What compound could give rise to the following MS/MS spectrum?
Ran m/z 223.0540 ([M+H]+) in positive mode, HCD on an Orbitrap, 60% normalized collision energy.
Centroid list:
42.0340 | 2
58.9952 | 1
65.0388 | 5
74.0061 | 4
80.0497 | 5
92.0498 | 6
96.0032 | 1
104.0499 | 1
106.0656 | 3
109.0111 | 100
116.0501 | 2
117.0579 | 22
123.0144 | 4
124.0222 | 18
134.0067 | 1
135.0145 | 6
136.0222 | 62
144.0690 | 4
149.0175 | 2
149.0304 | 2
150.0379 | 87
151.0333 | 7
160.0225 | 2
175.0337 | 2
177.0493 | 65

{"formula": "C10H10N2O2S", "smiles": "Cc1nc(-c2cc(C(=O)O)n(C)c2)cs1", "name": "1-methyl-4-(2-methyl-1,3-thiazol-4-yl)-1H-pyrrole-2-carboxylic acid"}
